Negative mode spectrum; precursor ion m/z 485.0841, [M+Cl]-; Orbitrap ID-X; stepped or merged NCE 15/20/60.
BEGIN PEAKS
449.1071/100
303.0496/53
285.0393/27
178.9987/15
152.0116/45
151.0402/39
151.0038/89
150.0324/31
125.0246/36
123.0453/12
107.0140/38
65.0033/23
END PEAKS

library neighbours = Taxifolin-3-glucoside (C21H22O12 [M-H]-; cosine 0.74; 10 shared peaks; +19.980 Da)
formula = C21H22O11
fragments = 449.1071 C21H21O11-; 152.0116 C7H4O4-; 151.0402 C8H7O3-; 151.0038 C7H3O4-; 107.0140 C6H3O2-
np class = Shikimates and Phenylpropanoids / Flavonoids / Dihydroflavonols
smiles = CC1OC(OC2C(=O)c3c(O)cc(O)cc3OC2c2ccc(O)c(O)c2)C(O)C(O)C1O
name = Astilbin
reported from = Smilax glabra, Vitis vinifera, Hypericum perforatum, Engelhardia roxburghiana and others
